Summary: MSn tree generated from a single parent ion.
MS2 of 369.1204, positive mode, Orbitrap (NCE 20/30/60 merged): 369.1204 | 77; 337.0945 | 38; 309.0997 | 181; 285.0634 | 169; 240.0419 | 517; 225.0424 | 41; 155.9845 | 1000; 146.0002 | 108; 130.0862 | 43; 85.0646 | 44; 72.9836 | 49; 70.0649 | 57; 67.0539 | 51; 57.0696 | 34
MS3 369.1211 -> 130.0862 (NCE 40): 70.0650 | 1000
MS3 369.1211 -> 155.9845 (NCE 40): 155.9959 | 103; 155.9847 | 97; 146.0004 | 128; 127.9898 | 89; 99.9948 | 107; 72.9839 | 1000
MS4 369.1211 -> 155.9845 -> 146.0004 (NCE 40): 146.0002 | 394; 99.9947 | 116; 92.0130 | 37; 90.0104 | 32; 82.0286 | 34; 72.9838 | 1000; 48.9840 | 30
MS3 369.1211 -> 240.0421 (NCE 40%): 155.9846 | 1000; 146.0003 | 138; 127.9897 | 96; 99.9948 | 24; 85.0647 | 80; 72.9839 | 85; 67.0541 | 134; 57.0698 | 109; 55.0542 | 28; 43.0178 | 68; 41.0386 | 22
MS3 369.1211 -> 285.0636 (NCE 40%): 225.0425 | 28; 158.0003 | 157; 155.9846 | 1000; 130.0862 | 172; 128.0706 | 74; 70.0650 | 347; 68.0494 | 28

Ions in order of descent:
C17H22ClN2O5+ -(C11H10ClNO3)-> C6H12NO2+
C17H22ClN2O5+ -(C11H19NO3)-> C6H3ClNO2+
C17H22ClN2O5+ -(C6H11NO2)-> C11H11ClNO3+
C17H22ClN2O5+ -(C5H8O)-> C12H14ClN2O4+
ADDUCT: [M+H]+
FORMULA: C17H21ClN2O5
SMILES: COC(=O)C1CCCN1C(=O)c1cnc(OC2CCOCC2)c(Cl)c1
